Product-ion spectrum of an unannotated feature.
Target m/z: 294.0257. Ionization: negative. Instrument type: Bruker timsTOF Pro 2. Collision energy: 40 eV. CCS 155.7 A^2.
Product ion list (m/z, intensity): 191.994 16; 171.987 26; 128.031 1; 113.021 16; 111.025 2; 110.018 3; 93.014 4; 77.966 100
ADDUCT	[M-H]-
NEUTRAL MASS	295.0326
PRECURSOR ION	C10H10F2NO5S-
FRAGMENTS	191.994 C6H4F2NO2S-; 171.987 C6H3FNO2S-; 113.021 C6H3F2-; 93.014 C6H2F-; 77.966 NO2S-
FORMULA	C10H11F2NO5S
RDBE	5
GROUPS	carboxylic acid; alcohol; sulfonamide; benzene ring; aryl fluoride
SMILES	C(C)(O)(CNS(=O)(=O)c1c(F)cccc1F)C(=O)O
